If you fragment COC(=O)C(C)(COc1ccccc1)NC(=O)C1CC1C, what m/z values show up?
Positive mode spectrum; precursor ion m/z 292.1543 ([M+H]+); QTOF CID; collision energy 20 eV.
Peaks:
m/e = 210.1135; 83.0494; 198.1133; 150.0923; 116.0714; 100.0760; 232.1343
I(rel) = 100; 73; 51; 40; 14; 12; 11
label = C11H16NO3+; C5H7O+; C10H16NO3+; C9H12NO+; C5H10NO2+; C5H10NO+; C14H18NO2+
Ion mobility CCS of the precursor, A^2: 170.3
